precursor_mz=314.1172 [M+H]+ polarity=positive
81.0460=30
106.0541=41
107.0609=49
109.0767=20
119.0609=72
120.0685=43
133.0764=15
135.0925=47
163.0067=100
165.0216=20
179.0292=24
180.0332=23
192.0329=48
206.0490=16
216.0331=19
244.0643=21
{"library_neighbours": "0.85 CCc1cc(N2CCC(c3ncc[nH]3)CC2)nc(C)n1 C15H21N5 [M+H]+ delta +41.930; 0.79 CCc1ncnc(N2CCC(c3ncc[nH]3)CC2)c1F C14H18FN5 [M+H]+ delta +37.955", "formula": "C16H16ClN5", "fragments": "163.0067 C8H4ClN2+; 119.0609 C7H7N2+; 107.0609 C6H7N2+", "smiles": "Clc1cnc2nc(N3CCC(c4ncc[nH]4)CC3)ccc2c1", "instrument": "Bruker timsTOF Pro 2", "collision_energy": "60 eV", "ccs": "171.8"}
